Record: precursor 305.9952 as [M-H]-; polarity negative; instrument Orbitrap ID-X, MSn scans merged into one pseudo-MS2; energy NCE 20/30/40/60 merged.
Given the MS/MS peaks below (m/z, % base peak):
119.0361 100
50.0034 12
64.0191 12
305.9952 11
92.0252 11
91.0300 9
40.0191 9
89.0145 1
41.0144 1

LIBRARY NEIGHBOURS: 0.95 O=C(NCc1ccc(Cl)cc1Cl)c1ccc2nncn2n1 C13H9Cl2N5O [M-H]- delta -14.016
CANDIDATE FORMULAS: C12H6ClF4NO2 (+0.5 ppm), C7H12ClF2N3O2S2 (-0.9 ppm), C12H7Cl2N5O (-0.9 ppm), C8H7F5NO4P (-2.6 ppm), C10H5N5O5S (+4.4 ppm); 36 CHNOPSFCl formulas within 5 ppm
FORMULA: C12H7Cl2N5O
PRECURSOR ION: C12H6Cl2N5O-
SMILES: O=C(Nc1ccc(Cl)c(Cl)c1)c1ccc2nncn2n1
